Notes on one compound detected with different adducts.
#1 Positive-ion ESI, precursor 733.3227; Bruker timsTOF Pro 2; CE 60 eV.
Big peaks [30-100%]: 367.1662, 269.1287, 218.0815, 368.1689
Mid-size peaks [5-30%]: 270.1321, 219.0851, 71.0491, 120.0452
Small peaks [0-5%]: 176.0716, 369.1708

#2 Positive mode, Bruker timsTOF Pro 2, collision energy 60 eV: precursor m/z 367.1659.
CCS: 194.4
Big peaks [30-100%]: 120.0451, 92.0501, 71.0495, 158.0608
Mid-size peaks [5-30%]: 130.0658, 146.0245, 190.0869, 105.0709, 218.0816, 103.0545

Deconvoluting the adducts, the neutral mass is 366.1577 from 733.3227 as [2M+H]+; 366.1586 from 367.1659 as [M+H]+.
1. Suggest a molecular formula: C21H22N2O4
2. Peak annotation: from the [2M+H]+ precursor, 367.1662 C21H23N2O4+; 269.1287 C16H17N2O2+; 218.0815 C12H12NO3+; 120.0452 C7H6NO+; 71.0491 C4H7O+
3. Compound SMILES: O=C(Nc1cccc(C(=O)N2CCc3ccc(O)cc3C2)c1)C1CCCO1
